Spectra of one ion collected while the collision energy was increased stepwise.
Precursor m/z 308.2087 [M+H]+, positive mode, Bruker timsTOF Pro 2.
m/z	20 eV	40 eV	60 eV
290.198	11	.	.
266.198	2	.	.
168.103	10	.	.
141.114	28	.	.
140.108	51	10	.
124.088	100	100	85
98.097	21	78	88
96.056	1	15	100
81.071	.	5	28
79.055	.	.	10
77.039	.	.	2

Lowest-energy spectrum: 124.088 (C6H10N3+) on top. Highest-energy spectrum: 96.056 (C4H6N3+) on top.
Composition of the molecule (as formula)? C15H25N5O2
Molecular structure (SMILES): CCn1nc(C)c(CNC(=O)C(CC2CCC2)NC(C)=O)n1
What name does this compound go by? (2R)-3-cyclobutyl-2-acetamido-N-[(2-ethyl-5-methyl-2H-1,2,3-triazol-4-yl)methyl]propanamide
